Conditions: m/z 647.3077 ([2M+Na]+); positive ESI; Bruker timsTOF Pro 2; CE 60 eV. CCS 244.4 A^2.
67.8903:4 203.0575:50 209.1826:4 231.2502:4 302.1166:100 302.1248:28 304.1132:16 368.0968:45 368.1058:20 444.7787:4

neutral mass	312.1586
formula	C17H20N4O2
groups	methoxy; urea; benzene ring; pyrimidine
smiles	COc1ncncc1NC(=O)NC(Cc1ccccc1)C1CC1
